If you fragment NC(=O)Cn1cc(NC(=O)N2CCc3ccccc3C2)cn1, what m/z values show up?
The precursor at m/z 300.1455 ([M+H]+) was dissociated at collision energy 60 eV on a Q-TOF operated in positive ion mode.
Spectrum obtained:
67.0292 17 C3H3N2+
79.0291 8 C4H3N2+
91.0544 19 C7H7+
94.0403 10 C4H4N3+
95.0242 30 C4H3N2O+
105.0702 24 C8H9+
110.0353 14 C4H4N3O+
115.0547 83 C9H7+
117.0703 24 C9H9+
118.0670 6 C8H8N+
119.0733 6 C8H9N+
122.0354 100 C5H4N3O+
140.0500 18 C10H6N+
142.0658 91 C10H8N+
160.0758 10 C10H10NO+
Ion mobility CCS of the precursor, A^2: 178.8
